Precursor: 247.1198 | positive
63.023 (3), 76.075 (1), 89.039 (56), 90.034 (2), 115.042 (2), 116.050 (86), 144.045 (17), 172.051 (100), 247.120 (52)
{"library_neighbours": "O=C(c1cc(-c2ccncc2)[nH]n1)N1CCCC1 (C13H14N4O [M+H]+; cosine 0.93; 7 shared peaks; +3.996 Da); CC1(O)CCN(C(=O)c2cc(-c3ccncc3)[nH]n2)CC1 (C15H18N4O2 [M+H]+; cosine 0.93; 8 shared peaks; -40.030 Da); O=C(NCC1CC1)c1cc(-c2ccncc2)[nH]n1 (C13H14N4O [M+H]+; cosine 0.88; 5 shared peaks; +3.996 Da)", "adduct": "[M+H]+", "formula": "C12H14N4O2", "precursor_ion": "C12H15N4O2+", "smiles": "O=C(NCCCO)c1cc(-c2ccncc2)[nH]n1", "instrument": "Bruker timsTOF Pro 2", "collision_energy": "stepped 20/40/60 eV", "ccs": "162.0"}
